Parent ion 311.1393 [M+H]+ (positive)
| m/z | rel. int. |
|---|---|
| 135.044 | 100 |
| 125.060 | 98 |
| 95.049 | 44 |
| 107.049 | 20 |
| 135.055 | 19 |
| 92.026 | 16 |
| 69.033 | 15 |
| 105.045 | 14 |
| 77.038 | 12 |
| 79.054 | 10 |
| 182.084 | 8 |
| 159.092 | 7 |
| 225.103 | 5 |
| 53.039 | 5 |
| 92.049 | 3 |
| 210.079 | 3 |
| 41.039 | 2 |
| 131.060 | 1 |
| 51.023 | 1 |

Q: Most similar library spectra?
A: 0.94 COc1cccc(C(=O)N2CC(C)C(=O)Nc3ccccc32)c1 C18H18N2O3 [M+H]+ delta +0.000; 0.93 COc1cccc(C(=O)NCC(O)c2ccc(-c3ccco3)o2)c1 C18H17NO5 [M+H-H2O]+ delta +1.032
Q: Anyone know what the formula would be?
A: C18H18N2O3
Q: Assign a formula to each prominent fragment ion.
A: 135.055 C7H7N2O+, 135.044 C8H7O2+, 107.049 C7H7O+, 95.049 C6H7O+, 92.026 C6H4O+
Q: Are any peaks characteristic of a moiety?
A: 135.044 = methylenedioxybenzyl or methoxybenzoyl; 77.038 = phenyl
Q: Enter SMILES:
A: C(=O)(c1cccc(OC)c1)N1c2ccccc2NC(=O)CC1C
Q: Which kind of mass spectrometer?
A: Orbitrap ID-X
Q: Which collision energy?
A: NCE 60
